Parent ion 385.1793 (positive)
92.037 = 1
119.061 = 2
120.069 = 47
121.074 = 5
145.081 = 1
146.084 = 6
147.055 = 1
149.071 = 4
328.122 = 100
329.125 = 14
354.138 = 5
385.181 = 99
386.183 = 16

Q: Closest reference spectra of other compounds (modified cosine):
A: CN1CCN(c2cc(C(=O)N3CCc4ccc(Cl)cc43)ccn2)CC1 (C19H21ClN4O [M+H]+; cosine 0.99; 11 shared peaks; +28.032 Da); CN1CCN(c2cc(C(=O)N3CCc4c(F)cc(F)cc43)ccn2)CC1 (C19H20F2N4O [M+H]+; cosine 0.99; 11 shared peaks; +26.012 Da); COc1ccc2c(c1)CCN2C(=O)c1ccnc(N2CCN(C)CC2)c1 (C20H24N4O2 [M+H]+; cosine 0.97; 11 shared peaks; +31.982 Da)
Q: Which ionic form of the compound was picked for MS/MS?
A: [M+H]+
Q: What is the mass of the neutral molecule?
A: 384.1717
Q: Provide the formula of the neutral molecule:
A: C21H25ClN4O
Q: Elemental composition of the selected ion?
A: C21H26ClN4O+
Q: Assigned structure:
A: c1ccc(Cl)c2c1N(C(=O)c1ccnc(N3CCN(C)CC3)c1)CC2(C)C
Q: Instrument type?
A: Bruker timsTOF Pro 2
Q: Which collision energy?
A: 20/40/60 eV combined
Q: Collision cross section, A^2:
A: 200.6
